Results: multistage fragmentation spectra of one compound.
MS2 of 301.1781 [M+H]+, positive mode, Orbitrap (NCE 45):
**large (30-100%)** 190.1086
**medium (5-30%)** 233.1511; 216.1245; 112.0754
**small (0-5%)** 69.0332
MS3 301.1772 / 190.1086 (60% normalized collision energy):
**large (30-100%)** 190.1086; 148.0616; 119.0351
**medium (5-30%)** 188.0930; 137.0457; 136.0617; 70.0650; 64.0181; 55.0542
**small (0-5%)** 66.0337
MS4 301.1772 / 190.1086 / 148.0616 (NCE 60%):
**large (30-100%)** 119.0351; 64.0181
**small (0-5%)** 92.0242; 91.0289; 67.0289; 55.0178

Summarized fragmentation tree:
C15H21N6O+, minus C6H9NO gives C9H12N5+, minus C3H6 gives C6H6N5+
- Provide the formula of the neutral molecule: C15H20N6O
- Structure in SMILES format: C1CCCN1c1ncnc2c1cnn2CCNC(=O)C1CC1
